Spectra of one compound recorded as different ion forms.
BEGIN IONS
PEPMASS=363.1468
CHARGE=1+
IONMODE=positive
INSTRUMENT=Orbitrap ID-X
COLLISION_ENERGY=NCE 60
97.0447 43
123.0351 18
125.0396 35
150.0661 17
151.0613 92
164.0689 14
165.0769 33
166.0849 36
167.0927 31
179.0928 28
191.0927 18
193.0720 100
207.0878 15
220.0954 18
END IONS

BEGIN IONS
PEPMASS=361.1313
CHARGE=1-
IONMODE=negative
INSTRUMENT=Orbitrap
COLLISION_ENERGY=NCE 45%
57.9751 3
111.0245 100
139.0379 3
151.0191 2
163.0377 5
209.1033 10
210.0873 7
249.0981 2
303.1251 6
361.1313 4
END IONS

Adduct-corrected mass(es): 362.1395 from 363.1468 as [M+H]+, 362.1386 from 361.1313 as [M-H]-.
What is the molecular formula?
C17H19FN4O4
Key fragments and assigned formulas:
from the [M+H]+ precursor, 193.0720 C8H9N4O2+, 166.0849 C7H10N4O+, 151.0613 C6H7N4O+, 125.0396 C7H6FO+, 97.0447 C6H6F+
Elucidated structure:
Cn1ncc(NC(=O)COc2ccc(F)cc2)c(N2CCOCC2)c1=O
